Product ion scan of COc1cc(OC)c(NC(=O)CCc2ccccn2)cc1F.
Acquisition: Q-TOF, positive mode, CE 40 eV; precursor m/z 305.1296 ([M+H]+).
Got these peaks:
(78.034; 7) (106.066; 100) (134.060; 90)
Collision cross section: 174.2
